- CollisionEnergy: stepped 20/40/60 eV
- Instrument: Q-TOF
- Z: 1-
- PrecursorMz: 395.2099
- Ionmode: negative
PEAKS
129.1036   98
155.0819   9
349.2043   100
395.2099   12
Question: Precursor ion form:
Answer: [M+HCOO]-
Question: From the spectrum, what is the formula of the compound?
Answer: C18H27FN4O2
Question: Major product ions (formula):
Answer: 349.2043 C18H26FN4O2-; 155.0819 C7H11N2O2-; 129.1036 C6H13N2O-
Question: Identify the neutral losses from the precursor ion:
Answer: CH2O2 (formic acid from the adduct) to 349.2043
Question: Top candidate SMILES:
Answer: CC(C)(C)C(NC(=O)NCC1CCN(c2ccc(F)cc2)C1)C(N)=O
Question: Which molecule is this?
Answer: (2S)-2-[({[1-(4-fluorophenyl)pyrrolidin-3-yl]methyl}carbamoyl)amino]-3,3-dimethylbutanamide
